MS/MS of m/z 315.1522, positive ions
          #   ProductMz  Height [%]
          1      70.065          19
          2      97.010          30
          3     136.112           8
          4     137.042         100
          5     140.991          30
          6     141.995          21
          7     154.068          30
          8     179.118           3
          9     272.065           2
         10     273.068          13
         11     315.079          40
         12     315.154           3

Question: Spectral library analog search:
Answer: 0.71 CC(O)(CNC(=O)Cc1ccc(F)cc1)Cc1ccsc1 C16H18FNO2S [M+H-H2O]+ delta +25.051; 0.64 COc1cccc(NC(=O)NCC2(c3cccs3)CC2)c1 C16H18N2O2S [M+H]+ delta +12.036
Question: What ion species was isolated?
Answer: [M+H-H2O]+
Question: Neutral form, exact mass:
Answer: 332.1558
Question: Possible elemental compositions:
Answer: C17H26ClFO3 (+0.1 ppm), C18H24N2O2S (-1.1 ppm), C13H25ClN6S (+1.5 ppm), C13H27F2O5P (-2.8 ppm); 26 CHNOPSFCl formulas within 5 ppm
Question: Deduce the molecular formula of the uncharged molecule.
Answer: C18H24N2O2S
Question: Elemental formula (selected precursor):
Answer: C18H23N2OS+
Question: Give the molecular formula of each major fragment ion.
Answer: 154.068 C8H12NS+, 137.042 C8H9S+, 136.112 C9H14N+, 97.010 C5H5S+, 70.065 C4H8N+
Question: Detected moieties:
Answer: alcohol; urea; benzene ring; thiophene
Question: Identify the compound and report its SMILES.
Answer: CC(O)(CNC(=O)NCCCc1ccccc1)Cc1ccsc1
Question: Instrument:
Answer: Orbitrap ID-X
Question: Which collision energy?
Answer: NCE 30
